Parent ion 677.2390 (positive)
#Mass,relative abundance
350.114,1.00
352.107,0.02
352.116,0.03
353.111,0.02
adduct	[2M+Na]+
formula	C14H21N3O4S
instrument	Bruker timsTOF Pro 2
collision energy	stepped 20/40/60 eV
ccs	241.7
